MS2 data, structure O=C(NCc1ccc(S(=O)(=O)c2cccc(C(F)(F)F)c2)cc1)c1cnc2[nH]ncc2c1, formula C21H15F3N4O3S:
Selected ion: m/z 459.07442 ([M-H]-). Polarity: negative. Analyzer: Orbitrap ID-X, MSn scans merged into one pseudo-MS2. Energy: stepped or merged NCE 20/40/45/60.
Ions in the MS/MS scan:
  44.99777 <21>
  50.00340 <4>
  118.04081 <78>
  208.98798 <13>
  285.01907 <11>
  459.07288 <100>
